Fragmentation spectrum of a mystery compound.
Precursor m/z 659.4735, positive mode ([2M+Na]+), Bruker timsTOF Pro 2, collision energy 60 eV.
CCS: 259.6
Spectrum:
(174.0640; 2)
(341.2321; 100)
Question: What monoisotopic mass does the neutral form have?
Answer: 318.2420
Question: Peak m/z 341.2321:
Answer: C18H30N4NaO+
Question: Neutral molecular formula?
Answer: C18H30N4O
Question: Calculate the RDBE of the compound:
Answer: 6
Question: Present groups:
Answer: urea; pyrazole
Question: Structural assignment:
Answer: Cn1ccc(CCNC(=O)N2CCCC3(CCCCC3)CC2)n1
Question: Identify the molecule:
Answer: N-[2-(1-methyl-1H-pyrazol-3-yl)ethyl]-9-azaspiro[5.6]dodecane-9-carboxamide
